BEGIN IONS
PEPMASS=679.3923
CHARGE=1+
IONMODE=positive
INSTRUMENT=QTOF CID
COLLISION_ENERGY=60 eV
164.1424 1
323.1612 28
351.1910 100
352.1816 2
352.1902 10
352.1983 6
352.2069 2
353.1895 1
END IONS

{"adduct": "[2M+Na]+", "formula": "C17H24N6O", "groups": "amide, pyrazole", "smiles": "n1(C)cc(C(=O)NCc2nnc3n2CCCCC3)c(C2CCC2)n1"}
